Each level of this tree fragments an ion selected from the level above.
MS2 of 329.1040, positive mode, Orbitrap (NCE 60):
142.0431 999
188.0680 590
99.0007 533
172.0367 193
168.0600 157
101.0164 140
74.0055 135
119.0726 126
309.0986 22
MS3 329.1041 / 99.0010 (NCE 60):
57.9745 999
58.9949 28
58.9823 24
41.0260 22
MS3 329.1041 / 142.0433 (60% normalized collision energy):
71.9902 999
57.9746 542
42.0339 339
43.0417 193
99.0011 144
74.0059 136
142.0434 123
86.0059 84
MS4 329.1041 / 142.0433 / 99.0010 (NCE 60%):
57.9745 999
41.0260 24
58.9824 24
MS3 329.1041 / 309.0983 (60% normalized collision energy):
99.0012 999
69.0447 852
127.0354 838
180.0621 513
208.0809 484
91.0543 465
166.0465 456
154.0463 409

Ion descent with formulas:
C14H16F3N4S+, minus C11H13F3N2 gives C3H3N2S+
C14H16F3N4S+, minus C9H8F3N gives C5H8N3S+, minus C2H5N gives C3H3N2S+
C14H16F3N4S+, minus FH gives C14H15F2N4S+
ADDUCT	[M+H]+
FORMULA	C14H15F3N4S
SMILES	Cc1nnc(N2CCN(c3cccc(C(F)(F)F)c3)CC2)s1
